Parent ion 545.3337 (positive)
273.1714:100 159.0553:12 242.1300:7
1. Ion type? [2M+H]+
2. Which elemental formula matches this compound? C15H20N4O
3. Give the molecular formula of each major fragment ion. 273.1714 C15H21N4O+, 242.1300 C14H16N3O+, 159.0553 C9H7N2O+
4. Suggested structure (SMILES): CN(C(=O)c1ccn2cc(C)nc2c1)C1(CN)CCC1
5. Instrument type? Bruker timsTOF Pro 2
6. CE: 40 eV
7. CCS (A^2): 232.8
